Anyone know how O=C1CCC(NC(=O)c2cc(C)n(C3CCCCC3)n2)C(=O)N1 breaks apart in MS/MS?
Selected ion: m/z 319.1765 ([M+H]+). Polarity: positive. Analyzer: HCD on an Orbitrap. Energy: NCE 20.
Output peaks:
m_z: [319.1761,209.1284,208.1444,191.1178,109.0396]
i: [11,100,15,27,4]
